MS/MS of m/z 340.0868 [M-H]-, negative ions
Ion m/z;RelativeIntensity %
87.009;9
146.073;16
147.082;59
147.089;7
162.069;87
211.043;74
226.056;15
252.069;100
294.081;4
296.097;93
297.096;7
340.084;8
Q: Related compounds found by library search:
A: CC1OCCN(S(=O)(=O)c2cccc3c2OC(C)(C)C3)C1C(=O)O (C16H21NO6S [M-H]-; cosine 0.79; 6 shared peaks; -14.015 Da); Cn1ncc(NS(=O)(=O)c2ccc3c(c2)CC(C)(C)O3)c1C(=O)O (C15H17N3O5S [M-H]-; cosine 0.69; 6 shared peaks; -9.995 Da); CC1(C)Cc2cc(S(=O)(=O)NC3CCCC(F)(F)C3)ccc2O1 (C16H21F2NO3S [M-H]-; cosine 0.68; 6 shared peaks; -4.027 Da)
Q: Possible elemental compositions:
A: C15H19NO6S (+2.3 ppm), C8H17ClFN9OS (-2.5 ppm), C11H18F2N3O5P (-3.3 ppm), C14H14F3N5S (+5.5 ppm), C15H17ClF5N (-8.5 ppm); 77 CHNOPSFCl formulas within 10 ppm
Q: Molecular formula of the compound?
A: C15H19NO6S
Q: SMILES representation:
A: CC1(C)Cc2cccc(S(=O)(=O)N3CCOC(C(=O)O)C3)c2O1
Q: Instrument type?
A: Bruker timsTOF Pro 2
Q: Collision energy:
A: 40 eV
Q: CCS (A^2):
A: 170.8
